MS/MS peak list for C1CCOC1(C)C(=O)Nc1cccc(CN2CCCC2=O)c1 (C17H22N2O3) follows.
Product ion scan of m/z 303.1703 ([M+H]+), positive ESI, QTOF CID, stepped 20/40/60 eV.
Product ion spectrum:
INTERMEDIATE, 5-30%: [108.081, 162.092, 190.123]
DOMINANT, >30%: [85.065, 106.066, 191.119, 218.118, 303.171]
